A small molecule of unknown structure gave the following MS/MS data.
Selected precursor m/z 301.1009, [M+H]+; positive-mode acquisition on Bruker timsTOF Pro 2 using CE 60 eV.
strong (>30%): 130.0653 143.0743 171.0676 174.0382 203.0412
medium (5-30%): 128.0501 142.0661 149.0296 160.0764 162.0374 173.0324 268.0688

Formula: C16H16N2O2S
Groups: lactam, benzene ring, thiazole
Smiles: O=C1CCc2cc(-c3csc(C4CCCO4)n3)ccc2N1
